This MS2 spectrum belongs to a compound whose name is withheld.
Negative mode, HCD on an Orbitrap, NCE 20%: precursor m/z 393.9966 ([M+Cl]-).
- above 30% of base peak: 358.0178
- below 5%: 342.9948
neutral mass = 359.0269
precursor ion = C16H14BrClN3O2-
formula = C16H14BrN3O2
class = Benzodiazines
groups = methoxy; aniline nitrogen; benzene ring; pyrimidine; aryl bromide
smiles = COc1cc2ncnc(Nc3cccc(Br)c3)c2cc1OC
